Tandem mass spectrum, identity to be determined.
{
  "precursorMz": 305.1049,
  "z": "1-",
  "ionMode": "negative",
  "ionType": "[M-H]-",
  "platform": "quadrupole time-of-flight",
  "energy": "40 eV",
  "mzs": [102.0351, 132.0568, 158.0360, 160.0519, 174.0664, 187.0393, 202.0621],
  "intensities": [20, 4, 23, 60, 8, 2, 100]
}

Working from [M-H]-: M = 305.1049 + 1.0073 = 306.1122 Da.
Elemental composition C17H14N4O2 (+1.6 ppm, RDBE 13), picked from 45 formulas within 10 ppm.
Formulas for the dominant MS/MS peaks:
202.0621 C10H8N3O2-, loss of C7H5N
174.0664 C9H8N3O-, loss of C8H5NO
160.0519 C8H6N3O-, loss of C9H7NO
158.0360 C8H4N3O-, loss of C9H9NO
132.0568 C7H6N3-, loss of C10H7NO2
102.0351 C7H4N-, loss of C10H9N3O2
Identified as Cc1ccc(-c2n[nH]c(NC(=O)c3cccc(C#N)c3)c2C)o1 (molecular formula C17H14N4O2).
